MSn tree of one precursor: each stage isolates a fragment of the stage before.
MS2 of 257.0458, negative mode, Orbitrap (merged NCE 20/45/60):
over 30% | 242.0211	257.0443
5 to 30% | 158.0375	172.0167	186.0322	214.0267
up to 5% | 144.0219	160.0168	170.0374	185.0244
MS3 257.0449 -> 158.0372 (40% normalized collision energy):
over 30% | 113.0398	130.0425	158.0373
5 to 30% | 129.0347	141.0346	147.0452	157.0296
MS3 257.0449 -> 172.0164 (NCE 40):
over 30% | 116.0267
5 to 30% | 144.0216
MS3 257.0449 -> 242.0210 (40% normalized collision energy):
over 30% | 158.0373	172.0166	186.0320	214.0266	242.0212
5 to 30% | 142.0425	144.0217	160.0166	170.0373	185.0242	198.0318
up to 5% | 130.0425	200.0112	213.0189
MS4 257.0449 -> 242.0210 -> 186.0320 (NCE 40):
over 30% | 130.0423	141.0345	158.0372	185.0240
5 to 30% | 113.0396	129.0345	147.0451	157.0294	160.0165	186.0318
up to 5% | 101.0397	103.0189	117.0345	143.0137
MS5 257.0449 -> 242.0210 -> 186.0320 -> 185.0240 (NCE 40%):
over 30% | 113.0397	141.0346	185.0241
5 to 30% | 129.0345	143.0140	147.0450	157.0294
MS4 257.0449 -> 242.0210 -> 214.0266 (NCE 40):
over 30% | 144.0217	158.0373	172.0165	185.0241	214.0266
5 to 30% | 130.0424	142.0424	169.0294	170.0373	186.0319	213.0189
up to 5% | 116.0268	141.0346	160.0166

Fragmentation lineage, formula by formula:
C14H9O5- -(CH3)-> C13H6O5- -(C2O2)-> C11H6O3- -(H)-> C11H5O3-
C14H9O5- -(CH3)-> C13H6O5- -(CO)-> C12H6O4-
adduct: [M-H]-
formula: C14H10O5
class: 1-benzopyrans
smiles: COc1cc(O)cc2oc3cc(O)ccc3c(=O)c12
